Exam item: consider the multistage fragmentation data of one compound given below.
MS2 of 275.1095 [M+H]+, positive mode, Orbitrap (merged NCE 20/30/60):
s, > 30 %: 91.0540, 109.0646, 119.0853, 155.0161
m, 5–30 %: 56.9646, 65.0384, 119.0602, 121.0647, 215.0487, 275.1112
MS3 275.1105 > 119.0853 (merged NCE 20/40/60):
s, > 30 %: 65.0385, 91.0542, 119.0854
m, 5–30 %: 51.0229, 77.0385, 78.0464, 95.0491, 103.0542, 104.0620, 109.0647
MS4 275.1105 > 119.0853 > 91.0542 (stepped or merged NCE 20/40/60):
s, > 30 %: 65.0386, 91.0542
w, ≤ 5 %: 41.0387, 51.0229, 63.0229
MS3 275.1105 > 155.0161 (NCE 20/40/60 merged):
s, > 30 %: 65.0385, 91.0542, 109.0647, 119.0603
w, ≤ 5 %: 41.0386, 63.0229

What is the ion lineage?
C16H19O2S+ -(C7H8O2S)-> C9H11+ -(C2H4)-> C7H7+
C16H19O2S+ -(C9H12)-> C7H7O2S+
- What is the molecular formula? C16H18O2S
- In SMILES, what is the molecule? Cc1ccc(S(=O)(=O)c2c(C)cc(C)cc2C)cc1
